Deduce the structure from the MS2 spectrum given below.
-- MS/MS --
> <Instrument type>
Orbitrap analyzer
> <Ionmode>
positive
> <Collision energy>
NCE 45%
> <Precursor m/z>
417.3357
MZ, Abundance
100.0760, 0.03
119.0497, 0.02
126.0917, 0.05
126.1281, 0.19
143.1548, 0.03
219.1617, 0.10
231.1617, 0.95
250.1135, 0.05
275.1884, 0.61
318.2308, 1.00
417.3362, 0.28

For [M+H]+ the neutral molecule weighs 417.3357 - 1.0073 = 416.3284.
9 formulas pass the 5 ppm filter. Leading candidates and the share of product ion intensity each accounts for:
C22H45ClN4O +0.6 ppm, 43%
C21H45N4O2P +1.0 ppm, 43%
C20H41FN6O2 +2.2 ppm, 10%
C20H44N6OS -3.1 ppm, 10%
C23H40N6O +5.0 ppm, 98%
Highest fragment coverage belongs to C23H40N6O, which deviates by +5.0 ppm and has RDBE 7.
Given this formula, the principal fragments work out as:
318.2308 C17H28N5O+, loss of C6H13N
275.1884 C15H23N4O+, loss of C8H18N2
231.1617 C13H19N4+, loss of C10H22N2O
219.1617 C12H19N4+, loss of C11H22N2O
126.1281 C8H16N+, loss of C15H25N5O
126.0917 C7H12NO+, loss of C16H29N5
The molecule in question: N-[2-(AZEPAN-1-YL)ETHYL]-3-{1-[6-(PROPYLAMINO)PYRIMIDIN-4-YL]PIPERIDIN-3-YL}PROPANAMIDE (C23H40N6O), SMILES CCCNc1cc(N2CCCC(CCC(=O)NCCN3CCCCCC3)C2)ncn1.
